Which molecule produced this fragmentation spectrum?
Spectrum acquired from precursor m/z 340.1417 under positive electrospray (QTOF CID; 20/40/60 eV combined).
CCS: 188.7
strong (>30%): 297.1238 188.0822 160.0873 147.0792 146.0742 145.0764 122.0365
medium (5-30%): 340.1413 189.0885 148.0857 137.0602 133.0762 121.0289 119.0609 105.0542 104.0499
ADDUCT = [M+H]+
PRECURSOR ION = C17H18N5O3+
FORMULA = C17H17N5O3
RDBE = 12
GROUPS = amide; methoxy; benzene ring
SMILES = COc1ccccc1OCC(=O)Nc1cccc(-n2nnnc2C)c1
